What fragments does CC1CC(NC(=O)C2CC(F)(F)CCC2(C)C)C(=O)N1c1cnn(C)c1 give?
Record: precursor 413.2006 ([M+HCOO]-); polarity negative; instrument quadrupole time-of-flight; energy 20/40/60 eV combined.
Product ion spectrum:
m/z RA ion
367.197 1000 C18H25F2N4O2-
347.190 278
327.184 139
204.141 61
176.109 46
191.093 29 C9H11N4O-
286.144 28
176.083 22 C9H10N3O-
348.189 20
